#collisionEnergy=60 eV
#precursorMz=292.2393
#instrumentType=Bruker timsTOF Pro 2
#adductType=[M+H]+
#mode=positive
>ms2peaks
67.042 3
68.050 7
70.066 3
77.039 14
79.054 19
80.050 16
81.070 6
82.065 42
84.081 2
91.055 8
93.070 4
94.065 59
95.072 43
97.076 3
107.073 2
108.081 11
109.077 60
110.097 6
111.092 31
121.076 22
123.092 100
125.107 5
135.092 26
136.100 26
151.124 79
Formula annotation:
C17H29N3O
What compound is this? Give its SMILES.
Cc1nn(C)c(C)c1CC(C)NC(=O)CCC1CCCC1
